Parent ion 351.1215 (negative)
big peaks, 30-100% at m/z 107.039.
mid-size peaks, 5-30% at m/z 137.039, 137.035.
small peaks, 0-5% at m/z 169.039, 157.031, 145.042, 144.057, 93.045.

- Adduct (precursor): [M-H]-
- Neutral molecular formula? C17H16N6O3
- How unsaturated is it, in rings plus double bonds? 13
- Functional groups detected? amide; nitro; pyridine; pyrazole
- What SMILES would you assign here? Cc1cc(C)n(-c2ccc(NC(=O)c3cc([N+](=O)[O-])cnc3C)cn2)n1
- Instrument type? Bruker timsTOF Pro 2
- Which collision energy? 60 eV
- CCS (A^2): 189.5
